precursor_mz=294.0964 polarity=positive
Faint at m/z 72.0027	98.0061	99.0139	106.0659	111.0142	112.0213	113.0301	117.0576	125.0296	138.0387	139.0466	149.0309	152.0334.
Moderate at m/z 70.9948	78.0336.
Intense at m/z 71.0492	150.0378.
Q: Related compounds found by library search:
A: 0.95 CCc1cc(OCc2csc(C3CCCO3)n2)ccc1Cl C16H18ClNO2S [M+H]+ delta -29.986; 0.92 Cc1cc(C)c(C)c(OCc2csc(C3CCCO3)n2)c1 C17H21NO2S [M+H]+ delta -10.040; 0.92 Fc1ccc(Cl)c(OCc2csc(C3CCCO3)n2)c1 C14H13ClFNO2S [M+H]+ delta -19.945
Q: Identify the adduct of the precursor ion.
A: [M+H]+
Q: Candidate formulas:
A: C9H16ClN5O4 (+0.1 ppm), C8H16FN7S2 (-0.5 ppm), C15H16FNO2S (+1.9 ppm); 35 CHNOPSFCl formulas within 10 ppm
Q: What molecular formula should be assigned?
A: C15H16FNO2S
Q: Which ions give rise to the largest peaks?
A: 99.0139 C4H5NS+, 98.0061 C4H4NS+, 71.0492 C4H7O+
Q: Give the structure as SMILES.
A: Cc1ccc(OCc2csc(C3CCCO3)n2)cc1F
Q: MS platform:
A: Bruker timsTOF Pro 2
Q: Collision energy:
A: 60 eV
Q: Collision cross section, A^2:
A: 165.8
